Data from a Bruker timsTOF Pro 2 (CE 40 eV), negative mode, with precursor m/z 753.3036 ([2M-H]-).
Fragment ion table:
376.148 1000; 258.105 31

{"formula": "C19H21F2N3O3", "smiles": "CC(C)(C)n1cc(C(=O)N2CCC(C(=O)O)C2)c(-c2ccc(F)cc2F)n1"}
